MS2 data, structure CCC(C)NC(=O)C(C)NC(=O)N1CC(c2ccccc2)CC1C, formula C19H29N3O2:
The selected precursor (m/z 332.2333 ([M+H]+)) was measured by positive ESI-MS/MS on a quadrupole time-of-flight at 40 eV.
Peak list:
mz,intensity
145.1017,100
188.1076,21
117.0706,14
91.0551,8
146.0610,4
143.0860,4
115.0530,3
105.0708,3
130.0785,3
162.1281,2
128.0500,2
